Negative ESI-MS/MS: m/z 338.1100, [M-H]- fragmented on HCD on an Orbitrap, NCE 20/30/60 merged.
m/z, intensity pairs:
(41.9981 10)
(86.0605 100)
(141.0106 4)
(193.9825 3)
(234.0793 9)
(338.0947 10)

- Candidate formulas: C10H21ClF3N3O4 (0.0 ppm), C16H22ClN3OS (+0.2 ppm), C9H13F4N9O (-1.9 ppm), C14H18FN5O2S (+2.2 ppm), C12H20F2N3O4P (+3.9 ppm); 30 CHNOPSFCl formulas within 5 ppm
- What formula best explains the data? C16H22ClN3OS
- Groups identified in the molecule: amide; aniline nitrogen; benzene ring; piperidine; aryl chloride
- What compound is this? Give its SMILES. C(=O)(NC(=S)Nc1cccc(Cl)c1N1CCCCC1)C(C)C
